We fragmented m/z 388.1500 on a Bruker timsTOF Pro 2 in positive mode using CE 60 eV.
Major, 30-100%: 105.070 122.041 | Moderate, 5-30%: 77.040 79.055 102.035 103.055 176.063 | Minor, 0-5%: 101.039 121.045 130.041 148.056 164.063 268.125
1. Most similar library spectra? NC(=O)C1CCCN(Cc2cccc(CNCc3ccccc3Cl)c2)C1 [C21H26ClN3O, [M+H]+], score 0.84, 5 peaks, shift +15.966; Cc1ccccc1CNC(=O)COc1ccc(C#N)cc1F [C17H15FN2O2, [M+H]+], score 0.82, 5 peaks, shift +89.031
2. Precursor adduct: [M+H]+
3. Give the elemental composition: C20H22FN3O2S
4. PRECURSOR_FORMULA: C20H23FN3O2S+
5. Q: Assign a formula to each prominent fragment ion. 176.063 C9H7FN3+, 164.063 C8H7FN3+, 105.070 C8H9+
6. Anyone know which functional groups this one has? sulfone, benzene ring, aryl fluoride
7. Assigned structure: Cc1ccccc1CS(=O)(=O)c1nnc(-c2ccccc2F)n1CC(C)C
